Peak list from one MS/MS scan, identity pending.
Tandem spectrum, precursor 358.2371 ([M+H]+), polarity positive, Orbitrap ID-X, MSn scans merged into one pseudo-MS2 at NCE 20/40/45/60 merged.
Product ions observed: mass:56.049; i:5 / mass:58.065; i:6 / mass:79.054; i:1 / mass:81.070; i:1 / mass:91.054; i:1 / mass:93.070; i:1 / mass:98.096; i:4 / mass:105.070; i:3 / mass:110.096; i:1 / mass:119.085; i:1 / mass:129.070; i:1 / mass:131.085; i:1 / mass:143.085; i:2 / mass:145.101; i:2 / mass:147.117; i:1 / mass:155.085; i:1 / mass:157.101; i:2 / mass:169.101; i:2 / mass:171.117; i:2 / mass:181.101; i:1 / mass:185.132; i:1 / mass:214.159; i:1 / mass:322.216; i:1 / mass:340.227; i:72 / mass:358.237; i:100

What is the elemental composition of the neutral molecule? C22H31NO3
Q: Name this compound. Songorine
Can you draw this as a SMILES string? C=C1C2CC3(C1O)C1CC4C5(C)CCC(O)C4(C1N(CC)C5)C3CC2=O
List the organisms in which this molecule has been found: Aconitum karakolicum, Aconitum napellus, Aconitum soongaricum, Aconitum monticola and 14 more
